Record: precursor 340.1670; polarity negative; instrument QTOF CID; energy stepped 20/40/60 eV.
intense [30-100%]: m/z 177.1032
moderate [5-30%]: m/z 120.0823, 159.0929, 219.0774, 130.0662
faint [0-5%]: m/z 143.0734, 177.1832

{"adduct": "[M-H]-", "candidate_formulas": "C19H23N3O3 (+1.0 ppm), C12H23N9OS (-1.0 ppm), C18H28ClNO3 (-4.4 ppm), C17H20FN7 (-6.3 ppm), C14H29F2N3S2 (-8.3 ppm); 42 CHNOPSFCl formulas within 10 ppm", "formula": "C19H23N3O3", "smiles": "COc1cccc(CNC(=O)NCC(=O)Nc2c(C)cccc2C)c1", "name": "N-(2,6-dimethylphenyl)-2-({[(3-methoxyphenyl)methyl]carbamoyl}amino)acetamide"}
